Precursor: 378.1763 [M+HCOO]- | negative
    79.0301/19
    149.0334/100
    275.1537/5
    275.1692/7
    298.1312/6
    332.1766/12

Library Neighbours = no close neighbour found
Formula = C14H22F3N5O
Groups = tertiary amine; urea; piperidine; pyrazole; trifluoromethyl
Smiles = CNC(=O)NCC1CCCCN1Cc1cc(C(F)(F)F)nn1C
Instrument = Bruker timsTOF Pro 2
Collision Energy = 40 eV
Ccs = 186.6
